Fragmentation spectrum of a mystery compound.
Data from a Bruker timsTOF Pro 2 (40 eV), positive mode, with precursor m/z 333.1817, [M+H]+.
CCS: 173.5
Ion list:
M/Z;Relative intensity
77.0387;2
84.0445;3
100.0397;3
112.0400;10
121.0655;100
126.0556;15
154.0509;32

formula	C18H24N2O4
groups	amide, imide, methoxy, benzene ring
name	3-(2,5-dioxopyrrolidin-1-yl)-N-[4-(4-methoxyphenyl)butan-2-yl]propanamide
smiles	COc1ccc(CCC(C)NC(=O)CCN2C(=O)CCC2=O)cc1
